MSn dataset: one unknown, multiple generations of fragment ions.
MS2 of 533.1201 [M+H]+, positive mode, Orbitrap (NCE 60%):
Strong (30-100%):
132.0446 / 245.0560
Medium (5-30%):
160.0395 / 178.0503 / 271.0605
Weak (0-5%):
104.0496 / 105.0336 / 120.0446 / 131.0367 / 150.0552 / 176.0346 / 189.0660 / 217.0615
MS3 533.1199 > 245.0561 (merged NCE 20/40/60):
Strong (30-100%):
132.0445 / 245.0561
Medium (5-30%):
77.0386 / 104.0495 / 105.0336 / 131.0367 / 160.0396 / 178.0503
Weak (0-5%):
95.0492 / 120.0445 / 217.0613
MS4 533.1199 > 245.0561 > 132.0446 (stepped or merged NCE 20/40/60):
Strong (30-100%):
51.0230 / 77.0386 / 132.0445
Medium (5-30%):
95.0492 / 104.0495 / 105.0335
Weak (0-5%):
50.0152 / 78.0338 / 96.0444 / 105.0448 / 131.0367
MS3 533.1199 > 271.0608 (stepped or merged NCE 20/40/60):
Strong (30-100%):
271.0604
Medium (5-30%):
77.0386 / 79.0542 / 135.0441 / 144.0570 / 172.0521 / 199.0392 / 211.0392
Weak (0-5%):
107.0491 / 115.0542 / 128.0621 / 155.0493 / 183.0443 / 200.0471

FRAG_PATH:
C27H21N2O10+ -(C15H12O6)-> C12H9N2O4+ -(C4H3NO3)-> C8H6NO+
C27H21N2O10+ -(C12H10N2O5)-> C15H11O5+
{"formula": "C27H20N2O10", "smiles": "COc1ccc(C(=O)OC2C=COC=C3C=C4C(=O)N(C)C(=O)C(=O)N4C32)cc1Oc1cc(C=O)ccc1O", "name": "Dethiosecoemestrin", "main_family": "Trichocomaceae"}
